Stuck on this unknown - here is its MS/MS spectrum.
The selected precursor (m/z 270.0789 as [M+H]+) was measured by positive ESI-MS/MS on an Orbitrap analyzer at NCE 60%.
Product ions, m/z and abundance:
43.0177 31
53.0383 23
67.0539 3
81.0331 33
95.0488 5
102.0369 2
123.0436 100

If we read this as [M+H]+, the neutral should be 270.0789 - 1.0073 = 269.0716 Da.
Formula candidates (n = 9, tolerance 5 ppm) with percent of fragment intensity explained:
C12H15NO4S -2.1 ppm, 100%
C10H9F2N5O2 -3.0 ppm, 99%
C11H13FN3O2P -4.9 ppm, 99%
m/z 102.0369 unexplained by C10H9F2N5O2; explained by C12H15NO4S as C4H8NS+.
Record: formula C12H15NO4S; mass accuracy -2.1 ppm; RDBE 6; chosen by fragment support.
How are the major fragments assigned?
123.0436 C7H7O2+, loss of C5H9NO2S
95.0488 C6H7O+, loss of C6H9NO3S
81.0331 C5H5O+, loss of C7H11NO3S
67.0539 C5H7+, loss of C7H9NO4S
53.0383 C4H5+, loss of C8H11NO4S
43.0177 C2H3O+, loss of C10H13NO3S
Fragment-to-structure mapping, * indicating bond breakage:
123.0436 *C(=O)c1cc(C)oc1C
95.0488 *c1cc(C)oc1C
Correct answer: Cc1cc(C(=O)NC2(C(=O)O)CCSC2)c(C)o1 with formula C12H15NO4S
